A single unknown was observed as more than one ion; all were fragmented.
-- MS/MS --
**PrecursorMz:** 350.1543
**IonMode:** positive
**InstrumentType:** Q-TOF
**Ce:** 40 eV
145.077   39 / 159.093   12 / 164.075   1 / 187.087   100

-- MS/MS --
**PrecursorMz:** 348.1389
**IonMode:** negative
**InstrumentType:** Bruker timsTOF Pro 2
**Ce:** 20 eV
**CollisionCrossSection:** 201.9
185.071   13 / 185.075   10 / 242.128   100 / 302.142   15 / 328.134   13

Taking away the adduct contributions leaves 349.1470 from 350.1543 as [M+H]+, 349.1462 from 348.1389 as [M-H]-.
Chemical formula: C17H23N3O3S. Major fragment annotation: from the [M+H]+ precursor, 187.087 C11H11N2O+, 159.093 C10H11N2+, 145.077 C9H9N2+. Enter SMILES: Cc1cccc2[nH]c(CCC(=O)N(CCS(C)(=O)=O)C3CC3)nc12.
